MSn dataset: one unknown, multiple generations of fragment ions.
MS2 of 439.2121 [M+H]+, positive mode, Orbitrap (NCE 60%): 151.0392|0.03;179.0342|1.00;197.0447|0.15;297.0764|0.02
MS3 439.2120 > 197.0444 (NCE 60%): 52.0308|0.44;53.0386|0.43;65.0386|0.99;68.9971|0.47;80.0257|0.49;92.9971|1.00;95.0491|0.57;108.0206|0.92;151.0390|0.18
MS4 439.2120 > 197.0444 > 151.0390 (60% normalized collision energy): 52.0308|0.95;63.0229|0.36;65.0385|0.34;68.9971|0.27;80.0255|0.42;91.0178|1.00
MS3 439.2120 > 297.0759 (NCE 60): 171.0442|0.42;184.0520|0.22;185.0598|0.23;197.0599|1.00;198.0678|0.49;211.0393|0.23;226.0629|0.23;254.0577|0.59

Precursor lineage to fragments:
C26H31O6+ -(C9H18O)-> C17H13O5+
Deduce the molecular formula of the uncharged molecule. C26H30O6. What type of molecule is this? Flavonoids / Flavans. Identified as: Kurarinone. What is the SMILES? C=C(C)C(CC=C(C)C)Cc1c(O)cc(OC)c2c1OC(c1ccc(O)cc1O)CC2=O. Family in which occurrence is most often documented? Fabaceae.
